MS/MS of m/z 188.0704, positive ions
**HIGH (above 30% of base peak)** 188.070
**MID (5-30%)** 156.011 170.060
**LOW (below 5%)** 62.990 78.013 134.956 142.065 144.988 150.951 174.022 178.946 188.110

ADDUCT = [M+H]+
FORMULA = C11H9NO2
FRAGMENTS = 170.060 C11H8NO+
NEUTRAL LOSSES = H2O (water) to 170.060
RDBE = 8
SMILES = Cc1c(C(=O)O)cnc2ccccc12
INSTRUMENT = Orbitrap ID-X
COLLISION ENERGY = NCE 20
